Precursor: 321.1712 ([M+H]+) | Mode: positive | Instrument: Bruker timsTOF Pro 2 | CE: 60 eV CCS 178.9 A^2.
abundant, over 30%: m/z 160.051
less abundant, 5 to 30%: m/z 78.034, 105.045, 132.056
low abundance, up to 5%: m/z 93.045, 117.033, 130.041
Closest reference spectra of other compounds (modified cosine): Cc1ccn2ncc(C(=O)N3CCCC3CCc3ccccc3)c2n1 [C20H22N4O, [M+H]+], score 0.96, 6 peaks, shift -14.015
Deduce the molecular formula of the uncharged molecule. C19H20N4O
Annotate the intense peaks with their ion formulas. 160.051 C8H6N3O+, 132.056 C7H6N3+, 78.034 C5H4N+
Which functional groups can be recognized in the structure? amide; benzene ring; pyrrolidine; pyrazole; pyrimidine
Which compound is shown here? 3-(2-methylphenyl)-1-{5-methylpyrazolo[1,5-a]pyrimidine-3-carbonyl}pyrrolidine
Which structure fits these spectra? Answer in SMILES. Cc1ccn2ncc(C(=O)N3CCC(c4ccccc4C)C3)c2n1
